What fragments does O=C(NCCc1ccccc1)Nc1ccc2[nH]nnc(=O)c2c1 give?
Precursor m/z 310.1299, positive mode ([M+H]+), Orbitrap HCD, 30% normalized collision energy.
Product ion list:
strong (>30%): 105.0698 [C8H9+] 107.0603 163.0614 [C7H7N4O+]
medium (5-30%): 135.0552 148.0867 161.0345 189.0407 [C8H5N4O2+] 201.0634 [C9H7N5O+]
